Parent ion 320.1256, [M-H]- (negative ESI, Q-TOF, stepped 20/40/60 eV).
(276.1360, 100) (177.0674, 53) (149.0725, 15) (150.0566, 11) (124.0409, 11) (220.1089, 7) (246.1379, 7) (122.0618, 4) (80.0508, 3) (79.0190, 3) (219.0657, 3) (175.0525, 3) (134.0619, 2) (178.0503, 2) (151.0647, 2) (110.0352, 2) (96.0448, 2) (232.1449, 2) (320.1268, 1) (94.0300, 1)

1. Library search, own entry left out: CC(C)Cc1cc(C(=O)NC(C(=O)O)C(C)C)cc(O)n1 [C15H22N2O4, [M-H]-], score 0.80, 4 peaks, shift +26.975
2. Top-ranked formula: C15H19N3O5
3. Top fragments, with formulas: 276.1360 C14H18N3O3-; 177.0674 C9H9N2O2-; 150.0566 C8H8NO2-; 149.0725 C8H9N2O-; 124.0409 C6H6NO2-; 122.0618 C7H8NO-; 80.0508 C5H6N-
4. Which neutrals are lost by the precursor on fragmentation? CO2 (carbon dioxide) to 276.1360
5. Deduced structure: Cc1cc(C(=O)NC(C)c2nc(C(C)(C)C)no2)oc1C(=O)O
